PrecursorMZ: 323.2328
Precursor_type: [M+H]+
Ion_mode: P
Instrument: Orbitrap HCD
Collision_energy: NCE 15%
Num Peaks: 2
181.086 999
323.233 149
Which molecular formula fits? C18H30N2O3
SMILES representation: CCC(C)N1CCN(Cc2cc(OC)c(OC)c(OC)c2)CC1
